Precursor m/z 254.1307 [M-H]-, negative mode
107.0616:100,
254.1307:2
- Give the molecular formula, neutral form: C15H17N3O
- Best-matching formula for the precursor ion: C15H16N3O-
- Note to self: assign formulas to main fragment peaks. 107.0616 C6H7N2-
- In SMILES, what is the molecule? Cc1ccccc1CNC(=O)Nc1ccncc1C
- Instrument: Bruker timsTOF Pro 2
- Collision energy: 20 eV
- CCS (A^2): 166.1
